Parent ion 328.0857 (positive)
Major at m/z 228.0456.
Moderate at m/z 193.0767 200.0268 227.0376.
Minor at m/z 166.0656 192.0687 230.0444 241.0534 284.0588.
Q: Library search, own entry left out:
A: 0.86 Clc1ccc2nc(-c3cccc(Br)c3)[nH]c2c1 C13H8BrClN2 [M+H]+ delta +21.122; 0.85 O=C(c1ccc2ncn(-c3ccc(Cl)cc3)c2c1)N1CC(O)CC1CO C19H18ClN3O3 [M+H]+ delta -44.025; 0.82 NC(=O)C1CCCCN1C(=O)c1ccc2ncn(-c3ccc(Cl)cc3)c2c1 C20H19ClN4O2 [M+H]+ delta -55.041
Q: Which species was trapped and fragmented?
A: [M+H]+
Q: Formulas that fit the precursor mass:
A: C10H13F4N5OS (+2.2 ppm), C17H14ClN3O2 (+3.0 ppm), C13H20Cl2FNO3 (-6.1 ppm); 70 CHNOPSFCl formulas within 10 ppm
Q: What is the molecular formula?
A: C17H14ClN3O2
Q: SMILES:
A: O=C(c1ccc2ncn(-c3ccc(Cl)cc3)c2c1)N1CC(O)C1
Q: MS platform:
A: Bruker timsTOF Pro 2
Q: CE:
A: 60 eV
Q: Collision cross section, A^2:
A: 183.8
